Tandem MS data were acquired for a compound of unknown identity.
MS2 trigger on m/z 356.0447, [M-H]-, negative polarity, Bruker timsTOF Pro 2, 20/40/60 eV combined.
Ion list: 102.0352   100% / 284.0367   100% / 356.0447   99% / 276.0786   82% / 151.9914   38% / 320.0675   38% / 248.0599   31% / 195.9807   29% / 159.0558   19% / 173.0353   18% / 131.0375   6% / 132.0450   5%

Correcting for [M-H]-, the parent compound comes out at 356.0447 + 1.0073 = 357.0520 Da.
130 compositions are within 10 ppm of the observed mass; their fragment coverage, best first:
C17H12ClN3O4 +1.0 ppm, 100%
C10H12ClN9O2S -1.0 ppm, 100%
C14H13ClFN3O5 -2.2 ppm, 100%
C12H13Cl2N7O2 +3.4 ppm, 100%
Both C17H12ClN3O4 and C12H13Cl2N7O2 annotate the same product ions, yet the formula is C17H12ClN3O4 (+1.0 ppm, RDBE 13).
Fragment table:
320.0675 C17H10N3O4-, loss of hydrogen chloride (ClH)
276.0786 C16H10N3O2-, loss of CHClO2
195.9807 C8H3ClNO3-, loss of C9H8N2O
173.0353 C9H5N2O2-, loss of C8H6ClNO2
159.0558 C9H7N2O-, loss of C8H4ClNO3
151.9914 C7H3ClNO-, loss of C10H8N2O3
Fragment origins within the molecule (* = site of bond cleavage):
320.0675 *c1ccc(C(=O)O)cc1NC(=O)c1nn(C)c(=O)c2ccccc12
276.0786 *c1ccc(*)c(NC(=O)c2nn(C)c(=O)c3ccccc23)c1
195.9807 *C(=O)Nc1cc(C(=O)O)ccc1Cl
173.0353 *C(=O)c1nn(*)c(=O)c2ccccc12
The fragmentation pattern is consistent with Cn1nc(C(=O)Nc2cc(C(=O)O)ccc2Cl)c2ccccc2c1=O, formula C17H12ClN3O4.
